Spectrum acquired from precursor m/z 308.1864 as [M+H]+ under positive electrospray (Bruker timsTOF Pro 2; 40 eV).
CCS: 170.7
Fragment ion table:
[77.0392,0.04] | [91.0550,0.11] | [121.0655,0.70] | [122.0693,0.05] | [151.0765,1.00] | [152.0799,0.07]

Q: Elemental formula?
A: C17H25NO4
Q: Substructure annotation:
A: amide, methoxy, benzene ring
Q: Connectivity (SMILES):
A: C1(C(=O)N(C)Cc2ccc(OC)cc2OC)CCCOC1C
Q: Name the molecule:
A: N-[(2,4-dimethoxyphenyl)methyl]-N,2-dimethyloxane-3-carboxamide
